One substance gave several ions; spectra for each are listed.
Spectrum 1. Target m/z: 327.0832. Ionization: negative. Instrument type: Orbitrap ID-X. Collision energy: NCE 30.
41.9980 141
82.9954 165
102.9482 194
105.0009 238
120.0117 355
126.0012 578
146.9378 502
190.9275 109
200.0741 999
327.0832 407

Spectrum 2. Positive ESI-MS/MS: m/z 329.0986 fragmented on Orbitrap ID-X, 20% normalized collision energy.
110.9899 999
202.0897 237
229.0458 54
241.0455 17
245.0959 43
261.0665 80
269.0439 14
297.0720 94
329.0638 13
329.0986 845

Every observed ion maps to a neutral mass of 328.0905 from 327.0832 as [M-H]-, 328.0913 from 329.0986 as [M+H]+.
Question: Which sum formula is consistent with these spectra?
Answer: C14H20N2O3S2
Question: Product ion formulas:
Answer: from the [M+H]+ precursor, 297.0720 C13H17N2O2S2+; 245.0959 C10H17N2O3S+; 229.0458 C9H13N2OS2+; 202.0897 C9H16NO2S+; 110.9899 C5H3OS+
Question: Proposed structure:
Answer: s1ccc(C(=O)NCC2CCN(S(=O)(=O)C3CC3)CC2)c1
